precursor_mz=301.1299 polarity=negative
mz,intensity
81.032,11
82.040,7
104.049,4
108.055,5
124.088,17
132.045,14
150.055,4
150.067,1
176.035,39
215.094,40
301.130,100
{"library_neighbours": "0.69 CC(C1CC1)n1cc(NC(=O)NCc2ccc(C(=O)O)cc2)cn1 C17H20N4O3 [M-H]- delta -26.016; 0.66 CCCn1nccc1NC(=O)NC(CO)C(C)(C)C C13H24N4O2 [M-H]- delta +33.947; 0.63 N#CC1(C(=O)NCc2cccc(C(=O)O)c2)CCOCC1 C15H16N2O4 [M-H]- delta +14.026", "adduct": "[M-H]-", "neutral_mass": "302.1379", "formula": "C15H18N4O3", "precursor_ion": "C15H17N4O3-", "fragments": "215.094 C11H11N4O-; 176.035 C9H6NO3-; 124.088 C6H10N3-", "smiles": "OC(=O)c1cccc(CNC(=O)Nc2cnn(C(C)C)c2)c1", "instrument": "Bruker timsTOF Pro 2", "collision_energy": "20/40/60 eV combined", "ccs": "186.9"}
